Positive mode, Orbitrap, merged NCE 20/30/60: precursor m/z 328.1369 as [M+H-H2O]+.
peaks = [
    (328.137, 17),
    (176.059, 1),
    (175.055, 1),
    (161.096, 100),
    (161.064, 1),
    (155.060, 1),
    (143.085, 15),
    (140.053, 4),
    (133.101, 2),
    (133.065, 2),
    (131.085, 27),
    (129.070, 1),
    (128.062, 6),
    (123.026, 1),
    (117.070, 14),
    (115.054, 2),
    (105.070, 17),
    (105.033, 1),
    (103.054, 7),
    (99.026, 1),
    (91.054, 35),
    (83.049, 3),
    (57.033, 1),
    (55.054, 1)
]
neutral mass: 345.1399
candidate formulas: C19H23NO3S (+0.9 ppm), C14H26F3NOS2 (-1.7 ppm), C10H24ClN5O6 (-3.8 ppm); 28 CHNOPSFCl formulas within 5 ppm
formula: C19H23NO3S
precursor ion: C19H22NO2S+
groups: amide; alcohol; benzene ring; thiophene
smiles: CC(O)(CNC(=O)C1(c2ccccc2)CCOCC1)c1cccs1
